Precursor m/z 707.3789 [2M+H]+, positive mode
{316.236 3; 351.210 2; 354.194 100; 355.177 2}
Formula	C19H23N5O2
Fragments	354.194 C19H24N5O2+
Instrument	Bruker timsTOF Pro 2
Collision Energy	20 eV
